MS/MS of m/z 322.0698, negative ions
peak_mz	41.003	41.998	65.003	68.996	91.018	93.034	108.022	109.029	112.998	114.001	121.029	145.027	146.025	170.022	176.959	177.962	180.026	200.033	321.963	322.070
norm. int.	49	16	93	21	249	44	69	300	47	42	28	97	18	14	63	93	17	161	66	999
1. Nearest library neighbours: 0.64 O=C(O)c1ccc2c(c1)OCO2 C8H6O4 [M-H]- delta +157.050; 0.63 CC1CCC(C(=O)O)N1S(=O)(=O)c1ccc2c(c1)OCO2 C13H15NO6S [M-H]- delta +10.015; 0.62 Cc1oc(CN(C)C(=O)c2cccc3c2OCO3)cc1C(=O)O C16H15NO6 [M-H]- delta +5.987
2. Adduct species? [M-H]-
3. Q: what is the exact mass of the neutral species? 323.0769
4. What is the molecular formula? C16H12F3NO3
5. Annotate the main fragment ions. 200.033 C9H5F3NO-, 145.027 C7H4F3-, 109.029 C6H5O2-, 108.022 C6H4O2-, 91.018 C6H3O-
6. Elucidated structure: O=C(NCc1cccc(C(F)(F)F)c1)c1ccc2c(c1)OCO2
7. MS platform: Orbitrap ID-X, MSn scans merged into one pseudo-MS2
8. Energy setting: stepped or merged NCE 20/40/45/60
